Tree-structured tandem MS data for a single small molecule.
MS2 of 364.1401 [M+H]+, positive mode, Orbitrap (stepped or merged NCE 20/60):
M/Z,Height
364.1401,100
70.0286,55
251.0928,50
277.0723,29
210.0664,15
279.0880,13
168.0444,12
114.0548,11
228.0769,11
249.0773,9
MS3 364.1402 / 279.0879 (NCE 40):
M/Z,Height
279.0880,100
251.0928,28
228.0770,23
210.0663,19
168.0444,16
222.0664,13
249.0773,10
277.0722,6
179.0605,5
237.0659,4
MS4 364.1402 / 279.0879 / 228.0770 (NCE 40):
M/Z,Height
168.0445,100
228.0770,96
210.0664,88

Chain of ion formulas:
C19H18N5O3+, minus C4H7NO gives C15H11N4O2+, minus C3HN gives C12H10N3O2+
Formula	C19H17N5O3
Smiles	Nc1nc2cc(-c3ccc4ncc(C(=O)N5CCOCC5)n4c3)ccc2o1
Name	Serabelisib
